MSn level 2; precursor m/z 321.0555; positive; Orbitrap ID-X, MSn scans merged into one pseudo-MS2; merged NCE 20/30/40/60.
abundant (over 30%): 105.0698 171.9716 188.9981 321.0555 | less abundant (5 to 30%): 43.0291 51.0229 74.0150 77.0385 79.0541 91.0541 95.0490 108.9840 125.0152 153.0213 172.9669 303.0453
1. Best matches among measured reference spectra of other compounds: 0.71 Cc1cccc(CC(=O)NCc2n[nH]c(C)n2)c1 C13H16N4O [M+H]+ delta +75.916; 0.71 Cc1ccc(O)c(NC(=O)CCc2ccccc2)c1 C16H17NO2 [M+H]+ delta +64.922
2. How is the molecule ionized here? [M+H]+
3. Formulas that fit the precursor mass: C16H14Cl2N2O (-0.3 ppm), C19H9FO4 (-0.8 ppm), C7H9F5N6OS (+1.1 ppm), C11H13FN2O6S (+1.2 ppm), C13H18FO2PS2 (+3.9 ppm); 48 CHNOPSFCl formulas within 5 ppm
4. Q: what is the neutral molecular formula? C16H14Cl2N2O
5. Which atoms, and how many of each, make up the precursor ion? C16H15Cl2N2O+
6. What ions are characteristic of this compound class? 125.0152 = chlorobenzyl; 91.0541 = benzyl/tropylium; 77.0385 = phenyl
7. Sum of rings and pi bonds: 10
8. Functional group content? amide; benzene ring; aryl chloride
9. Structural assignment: O=C(CCc1ccccc1)NN=Cc1cccc(Cl)c1Cl
